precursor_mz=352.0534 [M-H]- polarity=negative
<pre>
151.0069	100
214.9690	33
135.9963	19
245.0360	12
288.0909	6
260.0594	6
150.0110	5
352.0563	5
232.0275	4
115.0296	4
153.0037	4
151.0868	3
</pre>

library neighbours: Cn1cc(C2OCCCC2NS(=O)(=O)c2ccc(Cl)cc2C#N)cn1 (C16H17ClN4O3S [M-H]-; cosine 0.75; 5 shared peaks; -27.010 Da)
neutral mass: 353.0601
formula: C15H16ClN3O3S
groups: lactam, nitrile, sulfonamide, benzene ring, aryl chloride
smiles: N#Cc1c(Cl)cccc1S(=O)(=O)NC1CCC(=O)NC12CCC2
instrument: Bruker timsTOF Pro 2
collision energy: 40 eV
ccs: 175.4
